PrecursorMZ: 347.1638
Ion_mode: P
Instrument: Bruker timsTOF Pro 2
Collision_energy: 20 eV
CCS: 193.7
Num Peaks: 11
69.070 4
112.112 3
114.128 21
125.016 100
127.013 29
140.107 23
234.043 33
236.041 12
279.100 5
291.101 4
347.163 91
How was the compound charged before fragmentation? [M+H]+
Monoisotopic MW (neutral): 346.1560
Which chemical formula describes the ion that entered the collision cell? C18H24ClN4O+
Which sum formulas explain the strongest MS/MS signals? 234.043 C11H9ClN3O+; 140.107 C8H14NO+; 125.016 C7H6Cl+
Composition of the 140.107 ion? C8H14NO+
For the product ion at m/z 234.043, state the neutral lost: C7H15N
Diagnostic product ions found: 125.016 = chlorobenzyl
Neutral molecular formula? C18H23ClN4O
How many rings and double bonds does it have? 9
Annotated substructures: urea, benzene ring, pyrazole, aryl chloride
Deduced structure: O=C(Nc1cnn(Cc2ccc(Cl)cc2)c1)N(CC)CCC1CC1
